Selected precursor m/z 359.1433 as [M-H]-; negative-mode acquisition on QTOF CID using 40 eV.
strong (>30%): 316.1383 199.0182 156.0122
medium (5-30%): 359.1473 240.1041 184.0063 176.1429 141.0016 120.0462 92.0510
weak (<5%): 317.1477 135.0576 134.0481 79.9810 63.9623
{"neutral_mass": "360.1508", "formula": "C19H24N2O3S", "neutral_losses": "CHNO (isocyanic acid) to 316.1383", "smiles": "CC(C)C(CNS(=O)(=O)c1cccc(C(N)=O)c1)Cc1ccccc1"}
